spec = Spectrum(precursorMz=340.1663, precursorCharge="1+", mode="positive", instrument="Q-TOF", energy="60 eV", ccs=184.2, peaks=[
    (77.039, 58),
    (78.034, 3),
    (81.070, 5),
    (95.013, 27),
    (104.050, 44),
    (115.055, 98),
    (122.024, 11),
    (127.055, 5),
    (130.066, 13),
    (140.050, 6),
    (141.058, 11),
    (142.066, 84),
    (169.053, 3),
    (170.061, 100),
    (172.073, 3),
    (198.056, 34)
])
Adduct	[M+H]+
Formula	C19H21N3O3
Smiles	CC1CCC(C(N)=O)CN1C(=O)c1ccc(Oc2ccccc2)nc1
